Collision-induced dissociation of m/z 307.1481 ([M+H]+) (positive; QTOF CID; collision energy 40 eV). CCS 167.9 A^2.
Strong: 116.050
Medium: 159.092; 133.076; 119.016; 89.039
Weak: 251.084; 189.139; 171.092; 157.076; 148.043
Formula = C16H22N2O2S
Smiles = c1ccc(CN(CC(C)C)C2CCS(=O)(=O)C2)c(C#N)c1
Name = 2-{[(1,1-dioxo-1lambda6-thiolan-3-yl)(2-methylpropyl)amino]methyl}benzonitrile
